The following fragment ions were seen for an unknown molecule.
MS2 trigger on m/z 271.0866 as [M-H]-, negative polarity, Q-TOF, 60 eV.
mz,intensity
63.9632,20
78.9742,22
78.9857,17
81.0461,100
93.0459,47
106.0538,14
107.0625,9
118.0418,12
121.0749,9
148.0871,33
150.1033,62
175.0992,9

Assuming [M-H]-, what neutral mass results? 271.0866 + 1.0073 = 272.0939 Da.
29 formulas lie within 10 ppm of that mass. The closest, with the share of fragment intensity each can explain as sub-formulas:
C10H16N4O3S -1.6 ppm, 100%
C11H17N2O4P +4.7 ppm, 90%
C10H13FN4O4 +6.6 ppm, 88%
Second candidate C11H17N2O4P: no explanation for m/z 63.9632. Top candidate C10H16N4O3S: O2S-.
Scoring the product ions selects C10H16N4O3S (mass error -1.6 ppm, RDBE 5).
Key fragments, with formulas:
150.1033 C8H12N3-, loss of C2H3NO3S
148.0871 C8H10N3-, loss of C2H5NO3S
93.0459 C5H5N2-, loss of C5H10N2O3S
81.0461 C4H5N2-, loss of C6H10N2O3S
78.9742 HNO2S-, loss of C10H14N3O
Proposed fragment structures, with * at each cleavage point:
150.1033 *c1cc(C2CCCN(*)C2)n[nH]1
148.0871 *c1cc(C2CCCN(*)C2)n[nH]1
Conclusion: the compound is CS(=O)(=O)N1CCCC(c2cc(C(N)=O)[nH]n2)C1, formula C10H16N4O3S.
A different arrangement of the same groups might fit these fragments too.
